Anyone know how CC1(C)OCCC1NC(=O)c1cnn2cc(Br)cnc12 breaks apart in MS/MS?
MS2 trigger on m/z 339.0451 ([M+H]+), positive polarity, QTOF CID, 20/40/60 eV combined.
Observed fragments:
mz,intensity,formula
339.045,376,C13H16BrN4O2+
321.034,60,C13H14BrN4O+
240.972,58,C7H6BrN4O+
223.946,999,C7H3BrN3O+
195.951,190,C6H3BrN3+
168.940,46,
117.033,48,
98.097,41,C6H12N+
CCS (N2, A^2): 166.8
